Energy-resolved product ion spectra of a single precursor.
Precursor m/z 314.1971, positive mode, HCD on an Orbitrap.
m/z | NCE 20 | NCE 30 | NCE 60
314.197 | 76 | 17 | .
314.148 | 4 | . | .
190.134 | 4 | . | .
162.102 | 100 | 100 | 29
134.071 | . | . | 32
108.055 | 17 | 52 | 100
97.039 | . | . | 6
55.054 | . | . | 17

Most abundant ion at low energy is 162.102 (C9H12N3+); at high energy it is 108.055 (C5H6N3+).
{"adduct": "[M+H]+", "formula": "C17H23N5O", "smiles": "n1ccnc(N2CCC(COc3ccc(C(C)(C)C)nn3)C2)c1"}
